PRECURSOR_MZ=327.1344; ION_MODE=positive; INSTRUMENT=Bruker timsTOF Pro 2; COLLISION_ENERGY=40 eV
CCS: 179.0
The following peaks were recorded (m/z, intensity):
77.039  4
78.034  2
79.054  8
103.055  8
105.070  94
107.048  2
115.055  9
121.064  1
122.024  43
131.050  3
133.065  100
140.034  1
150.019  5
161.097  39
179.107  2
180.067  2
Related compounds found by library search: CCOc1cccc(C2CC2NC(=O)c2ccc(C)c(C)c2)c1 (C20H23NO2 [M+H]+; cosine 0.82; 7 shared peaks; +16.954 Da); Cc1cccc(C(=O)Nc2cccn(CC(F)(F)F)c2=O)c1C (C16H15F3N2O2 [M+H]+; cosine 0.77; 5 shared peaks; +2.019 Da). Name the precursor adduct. [M+H]+. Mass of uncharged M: 326.1267. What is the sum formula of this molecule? C18H18N2O4. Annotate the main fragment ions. 133.065 C9H9O+; 122.024 C6H4NO2+; 105.070 C8H9+. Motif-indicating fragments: 77.039 = phenyl. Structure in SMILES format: C(C)Oc1ccc(C2(NC(=O)c3ccc(C(=O)O)cn3)CC2)cc1. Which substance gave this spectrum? 6-{[1-(4-ethoxyphenyl)cyclopropyl]carbamoyl}pyridine-3-carboxylic acid.
